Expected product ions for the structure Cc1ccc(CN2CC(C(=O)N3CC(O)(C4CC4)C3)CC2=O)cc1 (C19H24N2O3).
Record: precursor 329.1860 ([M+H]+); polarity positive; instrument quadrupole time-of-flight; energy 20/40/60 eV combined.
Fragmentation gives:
big peaks (>30%): m/z 105.0705 [C8H9+]
mid-size peaks (5-30%): m/z 77.0390 [C6H5+]; 79.0544 [C6H7+]; 103.0548 [C8H7+]; 329.1870 [C19H25N2O3+]
small peaks (<5%): m/z 225.1241 [C11H17N2O3+]
Ion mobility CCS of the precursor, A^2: 184.1
